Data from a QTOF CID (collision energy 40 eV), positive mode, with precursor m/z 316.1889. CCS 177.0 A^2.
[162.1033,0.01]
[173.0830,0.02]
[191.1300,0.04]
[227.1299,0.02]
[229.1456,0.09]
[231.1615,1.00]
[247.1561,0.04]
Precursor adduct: [M+H]+
Mass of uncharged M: 315.1808
Formulas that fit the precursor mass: C14H25F4NO2 (-1.6 ppm), C13H26N5O2P (-2.5 ppm), C15H21N7O (+2.7 ppm); 22 CHNOPSFCl formulas within 10 ppm
Neutral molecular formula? C15H21N7O
Which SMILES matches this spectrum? OC1CN(c2ccnc(N3CCCCC3)n2)CC1n1ccnn1
